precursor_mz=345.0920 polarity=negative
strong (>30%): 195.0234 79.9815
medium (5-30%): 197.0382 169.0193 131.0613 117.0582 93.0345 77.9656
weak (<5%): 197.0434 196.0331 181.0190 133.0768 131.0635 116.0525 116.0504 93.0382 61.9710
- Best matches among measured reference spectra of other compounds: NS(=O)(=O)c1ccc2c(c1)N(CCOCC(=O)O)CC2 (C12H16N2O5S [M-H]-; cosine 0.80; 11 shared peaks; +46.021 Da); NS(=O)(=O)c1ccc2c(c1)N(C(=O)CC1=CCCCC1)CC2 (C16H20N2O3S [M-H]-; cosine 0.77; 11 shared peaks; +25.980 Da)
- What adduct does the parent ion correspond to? [M-H]-
- Exact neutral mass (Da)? 346.0987
- Formulas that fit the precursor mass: C25H14O2 (-0.3 ppm), C15H12F2N6O2 (+0.9 ppm), C17H18N2O4S (+1.6 ppm), C11H19N6O3PS (+4.6 ppm), C11H20F2N2O6S (-5.0 ppm); 94 CHNOPSFCl formulas within 10 ppm
- Provide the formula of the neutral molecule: C17H18N2O4S
- Fragmentation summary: 195.0234 C8H7N2O2S-; 169.0193 C7H7NO2S-; 79.9815 H2NO2S-
- What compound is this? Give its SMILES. CC(Oc1ccccc1)C(=O)N1CCc2ccc(S(N)(=O)=O)cc21
- Which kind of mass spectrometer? Bruker timsTOF Pro 2
- Which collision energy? 60 eV
- CCS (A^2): 182.7
